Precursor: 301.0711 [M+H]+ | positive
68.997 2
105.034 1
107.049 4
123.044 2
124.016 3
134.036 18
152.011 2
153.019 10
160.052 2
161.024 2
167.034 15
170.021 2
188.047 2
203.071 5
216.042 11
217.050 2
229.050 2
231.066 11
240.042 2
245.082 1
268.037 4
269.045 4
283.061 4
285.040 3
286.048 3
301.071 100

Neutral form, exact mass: 300.0634. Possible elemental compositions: C12H9ClN8 (-0.2 ppm), C16H12O6 (+1.5 ppm), C17H8N4O2 (-3.0 ppm); 28 CHNOPSFCl formulas within 5 ppm. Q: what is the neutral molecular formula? C16H12O6. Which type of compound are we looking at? Isoflav-2-enes. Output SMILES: COc1cc(O)cc2occ(-c3ccc(O)cc3O)c(=O)c12. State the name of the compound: Barpisoflavone A. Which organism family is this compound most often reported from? Fabaceae. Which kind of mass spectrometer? Orbitrap ID-X. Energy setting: stepped or merged NCE 20/45/60.
